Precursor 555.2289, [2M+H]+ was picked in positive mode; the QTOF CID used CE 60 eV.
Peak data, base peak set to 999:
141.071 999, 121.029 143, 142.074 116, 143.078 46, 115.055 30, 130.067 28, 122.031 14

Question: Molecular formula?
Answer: C18H15NO2
Question: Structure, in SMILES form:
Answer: c1(CNC(=O)c2cccc(O)c2)ccc2ccccc2c1
